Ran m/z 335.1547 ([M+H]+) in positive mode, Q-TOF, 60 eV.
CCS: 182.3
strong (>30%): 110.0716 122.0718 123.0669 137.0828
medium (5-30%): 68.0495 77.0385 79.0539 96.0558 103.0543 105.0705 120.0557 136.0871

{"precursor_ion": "C16H23N4O2S+", "diagnostic_ions": "77.0385 = phenyl", "formula": "C16H22N4O2S", "rdbe": "8", "smiles": "CCc1cccc(S(=O)(=O)NCc2nnc(C3CCC3)n2C)c1", "name": "N-[(5-cyclobutyl-4-methyl-4H-1,2,4-triazol-3-yl)methyl]-3-ethylbenzene-1-sulfonamide"}
